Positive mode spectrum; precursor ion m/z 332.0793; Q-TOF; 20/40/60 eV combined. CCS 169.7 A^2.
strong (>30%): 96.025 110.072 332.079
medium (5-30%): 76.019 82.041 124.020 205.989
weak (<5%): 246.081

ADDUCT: [M+H]+
CANDIDATE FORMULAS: C12H12F3N5OS (+1.7 ppm), C10H14F4N3O3P (+3.4 ppm), C10H19Cl2N3O5 (+5.6 ppm); 73 CHNOPSFCl formulas within 10 ppm
FORMULA: C12H12F3N5OS
SMILES: O=C(NCCCc1nc[nH]n1)c1cccnc1SC(F)(F)F
